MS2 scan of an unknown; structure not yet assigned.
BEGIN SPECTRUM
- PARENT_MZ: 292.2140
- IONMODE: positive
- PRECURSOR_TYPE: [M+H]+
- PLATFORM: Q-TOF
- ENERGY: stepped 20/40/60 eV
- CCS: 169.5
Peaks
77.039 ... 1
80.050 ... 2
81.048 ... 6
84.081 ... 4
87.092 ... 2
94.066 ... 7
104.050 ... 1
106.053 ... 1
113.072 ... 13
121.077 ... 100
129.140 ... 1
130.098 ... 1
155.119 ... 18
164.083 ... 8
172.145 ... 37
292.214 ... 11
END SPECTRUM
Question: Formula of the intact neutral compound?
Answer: C15H25N5O
Question: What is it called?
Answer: 3-(dimethylamino)-4-methyl-N-{4H,5H,6H,7H-pyrazolo[1,5-a]pyridin-4-yl}pyrrolidine-1-carboxamide
Question: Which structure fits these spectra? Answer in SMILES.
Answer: CC1CN(C(=O)NC2CCCn3nccc32)CC1N(C)C
